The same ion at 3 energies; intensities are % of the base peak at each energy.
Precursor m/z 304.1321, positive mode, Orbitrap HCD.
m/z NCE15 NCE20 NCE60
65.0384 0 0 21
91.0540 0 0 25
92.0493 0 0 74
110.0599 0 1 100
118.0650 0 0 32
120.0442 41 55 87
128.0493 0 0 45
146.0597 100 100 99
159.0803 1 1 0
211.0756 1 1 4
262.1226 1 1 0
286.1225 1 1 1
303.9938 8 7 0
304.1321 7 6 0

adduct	[M+H]+
fragments	146.0597 C9H8NO+, 128.0493 C9H6N+, 118.0650 C8H8N+, 91.0540 C7H7+
formula	C20H17NO2
smiles	COc1ccc2ccccc2c1C=Nc1cccc(C(C)=O)c1
